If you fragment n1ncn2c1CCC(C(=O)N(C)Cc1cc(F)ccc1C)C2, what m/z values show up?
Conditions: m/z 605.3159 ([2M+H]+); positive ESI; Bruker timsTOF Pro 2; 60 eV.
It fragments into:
123.061 | 0.30 C8H8F+ / 150.066 | 0.03 C7H8N3O+ / 166.103 | 0.15 C10H13FN+ / 208.112 | 0.03 / 303.162 | 1.00 C16H20FN4O+
